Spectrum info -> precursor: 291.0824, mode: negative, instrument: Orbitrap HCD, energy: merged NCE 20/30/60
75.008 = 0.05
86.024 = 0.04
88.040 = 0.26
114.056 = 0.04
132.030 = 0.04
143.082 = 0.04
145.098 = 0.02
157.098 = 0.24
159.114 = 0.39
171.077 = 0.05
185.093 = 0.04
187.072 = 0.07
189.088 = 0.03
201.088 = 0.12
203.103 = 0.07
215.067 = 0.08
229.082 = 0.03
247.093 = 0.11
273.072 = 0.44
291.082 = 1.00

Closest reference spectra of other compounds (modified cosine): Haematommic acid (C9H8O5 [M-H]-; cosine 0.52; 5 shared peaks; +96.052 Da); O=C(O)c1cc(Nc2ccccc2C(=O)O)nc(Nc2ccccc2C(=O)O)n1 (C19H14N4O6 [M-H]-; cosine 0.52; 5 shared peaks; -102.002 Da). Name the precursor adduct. [M-H]-. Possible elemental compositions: C10H16N2O8 (-3.4 ppm), C6H12F4N6O3 (-3.5 ppm), C16H14F2O3 (-4.9 ppm); 24 CHNOPSFCl formulas within 5 ppm. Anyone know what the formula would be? C10H16N2O8. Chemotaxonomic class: Carboxylic acids and derivatives / Tetracarboxylic acids and derivatives. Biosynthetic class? Amino acids and Peptides / Small peptides / Aminoacids. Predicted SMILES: C(=O)(O)CN(CCN(CC(=O)O)CC(=O)O)CC(=O)O. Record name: EDTA. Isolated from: Perilla frutescens, Microcystis aeruginosa.
